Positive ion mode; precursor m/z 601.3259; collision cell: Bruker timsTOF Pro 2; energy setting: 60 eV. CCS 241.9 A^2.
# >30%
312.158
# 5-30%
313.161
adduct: [2M+Na]+
neutral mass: 289.1678
formula: C17H23NO3
fragments: 312.158 C17H23NNaO3+
